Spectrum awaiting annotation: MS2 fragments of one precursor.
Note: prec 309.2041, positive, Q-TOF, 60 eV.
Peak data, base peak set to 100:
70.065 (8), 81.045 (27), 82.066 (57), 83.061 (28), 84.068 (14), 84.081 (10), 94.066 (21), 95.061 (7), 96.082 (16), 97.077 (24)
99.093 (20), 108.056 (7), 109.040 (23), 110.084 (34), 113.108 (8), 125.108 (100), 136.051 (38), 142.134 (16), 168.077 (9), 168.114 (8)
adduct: [M+H]+
neutral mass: 308.1961
precursor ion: C14H25N6O2+
fragments: 136.051 C6H6N3O+; 125.108 C7H13N2+; 110.084 C6H10N2+; 109.040 C5H5N2O+; 97.077 C5H9N2+; 83.061 C4H7N2+; 82.066 C5H8N+; 81.045 C4H5N2+
formula: C14H24N6O2
rdbe: 6
groups: methoxy, tertiary amine, urea, piperazine, pyrazole
smiles: c1nn(CCOC)cc1NC(=O)NCC1CN2CCN1CC2
name: 1-({1,4-diazabicyclo[2.2.2]octan-2-yl}methyl)-3-[1-(2-methoxyethyl)-1H-pyrazol-4-yl]urea
